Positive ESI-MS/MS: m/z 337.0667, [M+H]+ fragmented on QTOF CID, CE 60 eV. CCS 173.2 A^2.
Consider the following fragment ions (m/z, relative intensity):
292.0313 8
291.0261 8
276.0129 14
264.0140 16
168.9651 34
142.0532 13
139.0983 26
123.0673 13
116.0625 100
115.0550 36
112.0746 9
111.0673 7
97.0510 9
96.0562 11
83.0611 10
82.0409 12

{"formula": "C14H17BrN4O", "smiles": "n1(C)c(C)nnc1N1CCOC(c2ccc(Br)cc2)C1"}
